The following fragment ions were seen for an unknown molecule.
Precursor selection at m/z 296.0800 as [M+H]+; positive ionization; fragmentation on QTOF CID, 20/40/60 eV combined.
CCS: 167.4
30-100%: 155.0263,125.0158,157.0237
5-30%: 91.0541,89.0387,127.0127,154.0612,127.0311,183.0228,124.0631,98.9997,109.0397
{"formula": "C13H14ClN3O3", "smiles": "CCc1nonc1NC(=O)COc1ccc(Cl)c(C)c1", "name": "2-(4-chloro-3-methylphenoxy)-N-(4-ethyl-1,2,5-oxadiazol-3-yl)acetamide"}
